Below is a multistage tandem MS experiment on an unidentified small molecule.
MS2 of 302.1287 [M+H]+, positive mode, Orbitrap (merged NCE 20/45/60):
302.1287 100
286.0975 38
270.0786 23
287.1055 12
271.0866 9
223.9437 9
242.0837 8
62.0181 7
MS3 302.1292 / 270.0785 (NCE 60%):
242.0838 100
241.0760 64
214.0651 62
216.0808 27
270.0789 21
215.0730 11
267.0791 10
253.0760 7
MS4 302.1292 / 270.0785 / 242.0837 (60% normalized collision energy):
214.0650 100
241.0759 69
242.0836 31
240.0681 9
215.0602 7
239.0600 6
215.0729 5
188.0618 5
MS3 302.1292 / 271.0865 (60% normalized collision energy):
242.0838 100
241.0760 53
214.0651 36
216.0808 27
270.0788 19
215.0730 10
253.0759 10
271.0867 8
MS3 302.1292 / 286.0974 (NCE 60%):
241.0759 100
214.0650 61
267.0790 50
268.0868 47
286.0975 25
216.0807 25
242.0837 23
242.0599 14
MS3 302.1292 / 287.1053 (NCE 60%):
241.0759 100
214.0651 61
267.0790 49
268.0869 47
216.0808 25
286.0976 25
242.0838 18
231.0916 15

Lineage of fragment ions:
C19H16N3O+, minus CH6N gives C18H10N2O+, minus CO gives C17H10N2+
C19H16N3O+, minus CH5N gives C18H11N2O+
C19H16N3O+, minus CH4 gives C18H12N3O+
C19H16N3O+, minus CH3 gives C18H13N3O+
1. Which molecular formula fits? C19H15N3O
2. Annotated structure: COc1nc(N)c(C#N)c(-c2ccccc2)c1-c1ccccc1
